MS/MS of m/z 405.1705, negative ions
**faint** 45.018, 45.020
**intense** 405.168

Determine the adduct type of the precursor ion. [M-H]-. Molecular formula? C25H26O5. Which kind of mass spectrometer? Orbitrap ID-X. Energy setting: NCE 20%.
